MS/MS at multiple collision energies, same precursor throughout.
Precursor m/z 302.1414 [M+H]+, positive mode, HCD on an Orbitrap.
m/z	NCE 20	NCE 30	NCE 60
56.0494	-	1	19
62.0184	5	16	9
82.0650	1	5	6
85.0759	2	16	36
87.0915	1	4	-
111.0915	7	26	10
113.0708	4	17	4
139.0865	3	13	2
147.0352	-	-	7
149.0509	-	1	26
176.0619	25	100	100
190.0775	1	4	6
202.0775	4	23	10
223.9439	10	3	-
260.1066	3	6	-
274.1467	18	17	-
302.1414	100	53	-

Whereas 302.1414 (C15H17FN5O+) is the most intense fragment under gentle conditions, 176.0619 (C9H7FN3+) prevails under harsh ones.
1. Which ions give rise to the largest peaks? 274.1467 C14H17FN5+, 202.0775 C11H9FN3+, 176.0619 C9H7FN3+, 149.0509 C8H6FN2+, 139.0865 C7H11N2O+, 113.0708 C5H9N2O+, 111.0915 C6H11N2+, 85.0759 C4H9N2+
2. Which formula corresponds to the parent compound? C15H16FN5O
3. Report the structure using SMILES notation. O=C1CN(C2CN(c3ncnc4ccc(F)cc34)C2)CCN1
